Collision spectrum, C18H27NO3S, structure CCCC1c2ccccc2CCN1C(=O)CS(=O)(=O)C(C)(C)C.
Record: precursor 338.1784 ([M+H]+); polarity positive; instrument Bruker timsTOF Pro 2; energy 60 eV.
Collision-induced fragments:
202.1235,6 C13H16NO+
174.0922,22 C11H12NO+
160.0763,4 C10H10NO+
159.1178,6 C12H15+
146.0970,4 C10H12N+
145.0916,5
143.0835,5
134.0970,4 C9H12N+
132.0816,57 C9H10N+
131.0861,10 C10H11+
129.0706,42 C10H9+
128.0627,13 C10H8+
127.0548,4 C10H7+
118.0692,15
117.0704,100 C9H9+
115.0550,32 C9H7+
105.0702,20 C8H9+
104.0621,4 C8H8+
91.0546,16 C7H7+
